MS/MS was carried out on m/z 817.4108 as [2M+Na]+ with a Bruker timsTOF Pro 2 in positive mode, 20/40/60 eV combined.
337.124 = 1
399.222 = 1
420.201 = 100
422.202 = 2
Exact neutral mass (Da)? 397.2114
Neutral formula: C21H27N5O3
What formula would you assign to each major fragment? 420.201 C21H27N5NaO3+
